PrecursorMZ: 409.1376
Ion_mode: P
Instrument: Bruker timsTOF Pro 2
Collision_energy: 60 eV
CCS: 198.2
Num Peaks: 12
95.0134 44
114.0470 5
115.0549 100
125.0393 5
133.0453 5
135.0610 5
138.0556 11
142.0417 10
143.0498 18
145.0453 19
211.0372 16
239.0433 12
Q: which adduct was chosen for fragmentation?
[M+H]+
Empirical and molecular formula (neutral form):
C20H19F3N2O4
Top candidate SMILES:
O=C(c1ccco1)N1CCN(C(=O)C2CC2c2ccc(OC(F)(F)F)cc2)CC1
